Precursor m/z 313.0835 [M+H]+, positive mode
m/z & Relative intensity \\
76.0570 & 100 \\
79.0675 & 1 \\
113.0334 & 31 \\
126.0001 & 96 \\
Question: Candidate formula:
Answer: C11H15F3N2O3S
Question: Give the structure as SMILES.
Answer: COCCN(CC(F)(F)F)C(=O)c1scnc1COC
Question: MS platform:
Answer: Bruker timsTOF Pro 2
Question: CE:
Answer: 40 eV
Question: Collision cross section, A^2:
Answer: 253.0
